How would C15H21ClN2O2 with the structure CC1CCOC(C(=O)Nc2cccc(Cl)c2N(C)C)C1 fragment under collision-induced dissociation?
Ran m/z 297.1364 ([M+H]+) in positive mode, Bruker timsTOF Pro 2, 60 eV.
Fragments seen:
dominant: 79.055 / 81.071. intermediate: 77.039 / 99.081 / 141.022 / 153.022 / 156.046 / 167.038.
